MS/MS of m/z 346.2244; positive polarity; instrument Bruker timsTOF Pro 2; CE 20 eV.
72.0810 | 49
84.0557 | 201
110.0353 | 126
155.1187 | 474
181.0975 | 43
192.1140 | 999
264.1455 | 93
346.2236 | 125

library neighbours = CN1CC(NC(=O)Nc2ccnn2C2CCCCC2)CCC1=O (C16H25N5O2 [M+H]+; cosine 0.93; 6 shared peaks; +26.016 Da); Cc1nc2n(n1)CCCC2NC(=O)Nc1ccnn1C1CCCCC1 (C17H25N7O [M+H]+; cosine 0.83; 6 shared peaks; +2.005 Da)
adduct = [M+H]+
formula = C18H27N5O2
rdbe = 8
smiles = O=C(NCC1CC(=O)N(C2CC2)C1)Nc1ccnn1C1CCCCC1
name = 1-(1-cyclohexyl-1H-pyrazol-5-yl)-3-[(1-cyclopropyl-5-oxopyrrolidin-3-yl)methyl]urea
